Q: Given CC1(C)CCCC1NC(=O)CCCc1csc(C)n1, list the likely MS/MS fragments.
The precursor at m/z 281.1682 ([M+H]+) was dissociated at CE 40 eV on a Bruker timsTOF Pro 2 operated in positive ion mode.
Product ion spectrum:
97.102,3
99.027,3
112.022,17
140.054,100
167.065,4
168.049,37
Ion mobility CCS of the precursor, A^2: 170.8
